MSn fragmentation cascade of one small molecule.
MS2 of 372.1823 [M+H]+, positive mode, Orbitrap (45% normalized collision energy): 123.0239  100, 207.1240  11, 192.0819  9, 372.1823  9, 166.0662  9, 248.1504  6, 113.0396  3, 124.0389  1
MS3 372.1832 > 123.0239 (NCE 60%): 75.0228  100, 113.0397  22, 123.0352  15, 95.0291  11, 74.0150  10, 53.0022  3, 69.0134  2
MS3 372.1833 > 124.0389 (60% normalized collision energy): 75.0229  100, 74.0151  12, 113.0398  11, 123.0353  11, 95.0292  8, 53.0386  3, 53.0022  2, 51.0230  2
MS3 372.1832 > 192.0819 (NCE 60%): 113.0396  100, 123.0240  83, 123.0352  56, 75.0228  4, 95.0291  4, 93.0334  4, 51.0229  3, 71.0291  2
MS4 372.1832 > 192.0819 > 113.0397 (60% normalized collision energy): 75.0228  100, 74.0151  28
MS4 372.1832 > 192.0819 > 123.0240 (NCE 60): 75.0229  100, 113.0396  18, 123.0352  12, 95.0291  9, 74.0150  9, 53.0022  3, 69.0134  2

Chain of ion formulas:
C19H23FN5O2+ -(C12H19N5O)-> C7H4FO+
C19H23FN5O2+ -(C8H12N4O)-> C11H11FNO+ -(C4H7N)-> C7H4FO+
Top-ranked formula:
C19H22FN5O2
Propose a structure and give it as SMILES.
O=C(c1cccc(F)c1)N1CCN(c2cc(N3CCOCC3)ncn2)CC1
